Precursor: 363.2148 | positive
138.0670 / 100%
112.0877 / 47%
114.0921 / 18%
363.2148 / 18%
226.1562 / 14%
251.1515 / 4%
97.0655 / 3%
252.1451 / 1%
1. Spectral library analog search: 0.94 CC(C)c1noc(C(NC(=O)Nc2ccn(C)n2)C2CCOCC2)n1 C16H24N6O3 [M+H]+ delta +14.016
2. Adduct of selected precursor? [M+H]+
3. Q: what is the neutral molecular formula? C17H26N6O3
4. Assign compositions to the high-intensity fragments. 138.0670 C6H8N3O+; 114.0921 C6H12NO+; 112.0877 C5H10N3+
5. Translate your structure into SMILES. Cc1cc(NC(=O)NC(c2nc(C(C)C)no2)C2CCOCC2)nn1C
6. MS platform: Bruker timsTOF Pro 2
7. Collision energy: 20 eV
8. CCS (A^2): 193.1
